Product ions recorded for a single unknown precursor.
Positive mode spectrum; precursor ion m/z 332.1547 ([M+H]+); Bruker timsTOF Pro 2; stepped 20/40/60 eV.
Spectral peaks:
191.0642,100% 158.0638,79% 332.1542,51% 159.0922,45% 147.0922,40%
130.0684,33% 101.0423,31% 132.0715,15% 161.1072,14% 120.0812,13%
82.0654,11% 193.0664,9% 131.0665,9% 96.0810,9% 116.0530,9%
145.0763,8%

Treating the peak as [M+H]+ leaves a neutral of 332.1547 - 1.0073 = 331.1474 Da.
10 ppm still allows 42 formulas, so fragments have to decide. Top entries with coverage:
C13H22FN5O2S -1.2 ppm, 98%
C8H23ClFN9S +1.4 ppm, 79%
C16H21N5OS +2.2 ppm, 98%
C14H26N3O2PS -2.8 ppm, 96%
C13H25N5OS2 -7.9 ppm, 62%
Tied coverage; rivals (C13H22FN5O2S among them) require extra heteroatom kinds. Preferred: C16H21N5OS, +2.2 ppm, RDBE 9.
Interpreting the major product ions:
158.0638 C7H12NOS+, loss of C9H10N4
130.0684 C6H12NS+, loss of C10H10N4O
116.0530 C5H10NS+, loss of C11H12N4O
101.0423 C5H9S+, loss of C11H13N5O
96.0810 C6H10N+, loss of C10H12N4OS
82.0654 C5H8N+, loss of C11H14N4OS
Matched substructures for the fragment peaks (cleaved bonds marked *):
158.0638 *CSC1CCCCNC1=O
We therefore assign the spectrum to Cc1cccc(C)c1-n1nnnc1CSC1CCCCNC1=O, a compound of formula C16H21N5OS.
